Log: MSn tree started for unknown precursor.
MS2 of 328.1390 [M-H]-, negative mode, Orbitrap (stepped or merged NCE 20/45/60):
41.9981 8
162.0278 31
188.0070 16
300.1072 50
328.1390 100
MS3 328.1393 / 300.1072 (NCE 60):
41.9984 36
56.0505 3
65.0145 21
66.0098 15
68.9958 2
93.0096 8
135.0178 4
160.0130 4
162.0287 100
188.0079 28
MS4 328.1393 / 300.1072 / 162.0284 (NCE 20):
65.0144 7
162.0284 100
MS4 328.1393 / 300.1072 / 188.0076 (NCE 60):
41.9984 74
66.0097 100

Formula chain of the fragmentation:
C14H17F3N5O-, minus C2H4 gives C12H13F3N5O-, minus C7H10N2O gives C5H3F3N3-
C14H17F3N5O-, minus C2H4 gives C12H13F3N5O-, minus C6H12N2 gives C6HF3N3O-
Question: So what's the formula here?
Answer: C14H18F3N5O
Question: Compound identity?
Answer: 4-cyclobutyl-N-[6-(trifluoromethyl)pyrimidin-4-yl]piperazine-1-carboxamide
Question: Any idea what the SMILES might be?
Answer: n1cnc(NC(=O)N2CCN(C3CCC3)CC2)cc1C(F)(F)F
